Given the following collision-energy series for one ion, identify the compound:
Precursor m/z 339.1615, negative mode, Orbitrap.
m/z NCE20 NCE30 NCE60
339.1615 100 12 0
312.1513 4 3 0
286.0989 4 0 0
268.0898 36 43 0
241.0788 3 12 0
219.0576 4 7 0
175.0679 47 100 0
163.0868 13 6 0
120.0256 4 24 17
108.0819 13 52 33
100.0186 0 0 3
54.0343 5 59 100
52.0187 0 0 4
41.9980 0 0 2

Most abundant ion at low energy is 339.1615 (C19H20FN4O-); at high energy it is 54.0343 (C3H4N-).
Adduct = [M-H]-
Fragments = 268.0898 C15H11FN3O-, 241.0788 C14H10FN2O-, 175.0679 C10H8FN2-, 163.0868 C9H11N2O-, 108.0819 C7H10N-, 54.0343 C3H4N-
Formula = C19H21FN4O
Smiles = Cn1nc(-c2ccc(F)cc2)cc1C(=O)NCC#CCN1CCCC1
